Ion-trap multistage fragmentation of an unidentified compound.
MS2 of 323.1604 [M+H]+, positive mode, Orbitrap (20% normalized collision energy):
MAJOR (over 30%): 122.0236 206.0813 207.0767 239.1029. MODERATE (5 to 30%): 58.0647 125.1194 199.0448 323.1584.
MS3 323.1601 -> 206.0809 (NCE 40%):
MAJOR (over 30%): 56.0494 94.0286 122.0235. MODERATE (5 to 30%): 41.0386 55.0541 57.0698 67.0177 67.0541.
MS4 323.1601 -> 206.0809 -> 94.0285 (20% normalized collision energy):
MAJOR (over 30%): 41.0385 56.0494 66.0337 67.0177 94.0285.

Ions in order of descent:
C16H23N2O5+ -(C5H11NO2)-> C11H12NO3+ -(C6H8O2)-> C5H4NO+
formula: C16H22N2O5
smiles: COC(=O)CCCNC(=O)c1ccnc(OC2CCOCC2)c1
